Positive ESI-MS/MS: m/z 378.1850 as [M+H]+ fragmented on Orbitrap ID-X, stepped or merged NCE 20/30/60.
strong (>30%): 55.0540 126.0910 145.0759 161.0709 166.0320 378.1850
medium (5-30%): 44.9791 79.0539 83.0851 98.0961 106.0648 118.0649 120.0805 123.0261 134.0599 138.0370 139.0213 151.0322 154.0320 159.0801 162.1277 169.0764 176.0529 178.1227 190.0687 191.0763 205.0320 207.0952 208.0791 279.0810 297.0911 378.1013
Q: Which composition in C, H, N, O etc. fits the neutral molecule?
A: C19H27N3O3S
Q: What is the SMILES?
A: CCCCN1N=C(C(=O)N2CCCCCC2)S(=O)(=O)c2ccc(C)cc21
Q: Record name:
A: 1-AZEPANYL(1-BUTYL-7-METHYL-4,4-DIOXIDO-1H-4,1,2-BENZOTHIADIAZIN-3-YL)METHANONE
